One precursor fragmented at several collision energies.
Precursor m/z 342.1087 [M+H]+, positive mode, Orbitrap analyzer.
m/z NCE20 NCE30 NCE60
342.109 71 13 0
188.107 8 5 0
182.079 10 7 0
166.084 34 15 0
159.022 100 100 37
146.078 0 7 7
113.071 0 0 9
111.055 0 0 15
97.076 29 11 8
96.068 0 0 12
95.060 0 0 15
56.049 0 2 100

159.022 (C5H7N2O2S+) rules the low-energy spectrum, and 56.049 (C3H6N+) rules the high-energy one.
Main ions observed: 182.079 C7H11F3NO+; 166.084 C7H11F3N+; 159.022 C5H7N2O2S+; 97.076 C5H9N2+; 96.068 C5H8N2+; 95.060 C5H7N2+; 56.049 C3H6N+. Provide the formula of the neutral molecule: C12H18F3N3O3S. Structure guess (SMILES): C1CCC(O)(C(F)(F)F)CCN1S(=O)(=O)c1cnn(C)c1C.
